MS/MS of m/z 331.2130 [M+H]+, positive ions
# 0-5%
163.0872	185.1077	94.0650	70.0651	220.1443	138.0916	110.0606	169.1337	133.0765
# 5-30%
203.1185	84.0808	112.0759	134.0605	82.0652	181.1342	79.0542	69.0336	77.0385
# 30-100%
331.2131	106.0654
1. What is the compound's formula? C18H26N4O2
2. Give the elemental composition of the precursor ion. C18H27N4O2+
3. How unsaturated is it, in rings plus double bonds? 8
4. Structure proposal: Cc1cc(C)nc(C(=O)N2CCC2CNC(=O)C2CCN(C)C2)c1
5. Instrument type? Bruker timsTOF Pro 2
6. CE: 20/40/60 eV combined
7. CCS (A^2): 179.8
